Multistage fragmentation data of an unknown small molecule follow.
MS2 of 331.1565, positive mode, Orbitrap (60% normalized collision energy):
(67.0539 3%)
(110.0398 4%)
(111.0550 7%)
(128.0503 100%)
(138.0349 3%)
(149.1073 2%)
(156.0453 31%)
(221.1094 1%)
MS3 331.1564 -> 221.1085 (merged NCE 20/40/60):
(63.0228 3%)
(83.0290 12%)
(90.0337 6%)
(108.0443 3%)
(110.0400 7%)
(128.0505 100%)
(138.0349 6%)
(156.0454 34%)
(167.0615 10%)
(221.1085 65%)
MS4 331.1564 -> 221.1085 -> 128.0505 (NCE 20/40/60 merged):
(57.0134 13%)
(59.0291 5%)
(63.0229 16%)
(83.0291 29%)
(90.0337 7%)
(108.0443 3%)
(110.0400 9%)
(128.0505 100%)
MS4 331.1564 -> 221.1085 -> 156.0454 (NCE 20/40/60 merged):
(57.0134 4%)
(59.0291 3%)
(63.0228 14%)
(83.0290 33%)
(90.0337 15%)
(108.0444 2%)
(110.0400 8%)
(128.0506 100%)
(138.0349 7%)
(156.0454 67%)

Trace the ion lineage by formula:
C17H20FN4O2+ -(C5H6N2O)-> C12H14FN2O+ -(C2H8FN)-> C10H6NO+
Precursor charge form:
[M+H]+
Assigned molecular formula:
C17H19FN4O2
Annotated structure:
Cc1ccc(OCC2CCN(C(=O)c3cc(C)c(F)cn3)C2)nn1
